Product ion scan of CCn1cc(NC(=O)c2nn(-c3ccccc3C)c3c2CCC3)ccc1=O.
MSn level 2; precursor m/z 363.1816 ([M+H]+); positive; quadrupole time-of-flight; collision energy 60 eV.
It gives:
strong (>30%): 119.025 [C6H3N2O+] 137.035 [C6H5N2O2+]
medium (5-30%): 144.082 165.067 [C8H9N2O2+] 169.078 [C11H9N2+] 170.097 171.094 [C11H11N2+] 182.087 183.093 [C12H11N2+] 197.108 [C13H13N2+] 199.124 [C13H15N2+] 225.103 [C14H13N2O+]
CCS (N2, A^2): 199.0
